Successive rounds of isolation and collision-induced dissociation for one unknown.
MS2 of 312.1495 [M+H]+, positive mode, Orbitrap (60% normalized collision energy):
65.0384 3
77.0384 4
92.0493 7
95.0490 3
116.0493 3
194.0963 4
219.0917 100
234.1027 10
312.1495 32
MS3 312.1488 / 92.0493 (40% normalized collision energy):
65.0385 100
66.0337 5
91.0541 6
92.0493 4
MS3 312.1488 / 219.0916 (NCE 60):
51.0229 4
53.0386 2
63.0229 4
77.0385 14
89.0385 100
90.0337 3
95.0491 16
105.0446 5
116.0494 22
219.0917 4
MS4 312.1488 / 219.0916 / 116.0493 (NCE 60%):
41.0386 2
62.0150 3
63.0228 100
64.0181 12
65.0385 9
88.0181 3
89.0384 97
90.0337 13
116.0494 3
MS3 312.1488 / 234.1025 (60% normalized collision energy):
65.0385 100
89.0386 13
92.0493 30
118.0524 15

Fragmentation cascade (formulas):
C21H18N3+, minus C15H12N2 gives C6H6N+
C21H18N3+, minus C6H7N gives C15H11N2+
C21H18N3+, minus C6H6 gives C15H12N3+
{"formula": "C21H17N3", "smiles": "Cc1ccc2nc(-c3ccccc3)nc(-c3ccc(N)cc3)c2c1"}
